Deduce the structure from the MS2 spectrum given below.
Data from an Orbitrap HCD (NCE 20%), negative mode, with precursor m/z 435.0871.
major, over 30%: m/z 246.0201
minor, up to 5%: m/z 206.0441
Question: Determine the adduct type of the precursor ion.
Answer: [M-H]-
Question: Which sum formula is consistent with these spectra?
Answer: C22H17ClN4O4
Question: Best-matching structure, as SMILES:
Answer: COc1ccc(-c2nnc(COc3ccc(NC(=O)c4cccnc4Cl)cc3)o2)cc1
Question: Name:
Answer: 2-CHLORO-N-(4-{[5-(4-METHOXYPHENYL)-1,3,4-OXADIAZOL-2-YL]METHOXY}PHENYL)PYRIDINE-3-CARBOXAMIDE
